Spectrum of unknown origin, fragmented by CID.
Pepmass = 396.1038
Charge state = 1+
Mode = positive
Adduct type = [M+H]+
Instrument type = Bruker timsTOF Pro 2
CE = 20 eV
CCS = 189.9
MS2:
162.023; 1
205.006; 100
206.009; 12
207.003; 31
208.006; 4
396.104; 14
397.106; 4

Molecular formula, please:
C19H22ClNO4S
Structural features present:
amide; sulfone; benzene ring; furan; aryl chloride
Which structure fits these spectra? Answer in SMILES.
CCCCN(C(=O)c1ccc(-c2ccccc2Cl)o1)C1CCS(=O)(=O)C1
